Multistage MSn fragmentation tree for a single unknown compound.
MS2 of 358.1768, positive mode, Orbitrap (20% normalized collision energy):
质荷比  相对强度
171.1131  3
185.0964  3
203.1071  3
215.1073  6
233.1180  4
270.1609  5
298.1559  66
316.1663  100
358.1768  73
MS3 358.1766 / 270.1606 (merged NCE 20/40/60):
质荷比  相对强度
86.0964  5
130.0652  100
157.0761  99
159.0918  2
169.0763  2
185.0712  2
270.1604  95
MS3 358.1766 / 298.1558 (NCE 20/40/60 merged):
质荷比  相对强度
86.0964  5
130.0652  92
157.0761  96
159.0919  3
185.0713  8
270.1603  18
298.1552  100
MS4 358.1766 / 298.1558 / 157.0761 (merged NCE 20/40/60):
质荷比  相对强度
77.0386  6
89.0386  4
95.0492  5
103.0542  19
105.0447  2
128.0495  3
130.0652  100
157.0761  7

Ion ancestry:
C19H24N3O4+, minus C3H4O3 gives C16H20N3O+
C19H24N3O4+, minus C2H4O2 gives C17H20N3O2+, minus C7H11NO2 gives C10H9N2+
adduct	[M+H]+
formula	C19H23N3O4
class	Organoheterocyclic compounds > Indoles and derivatives > Pyrroloindoles
smiles	CC(=O)N1c2ccccc2C2(O)CC3C(=O)NC(CC(C)C)C(=O)N3C12
name	Protubonine A
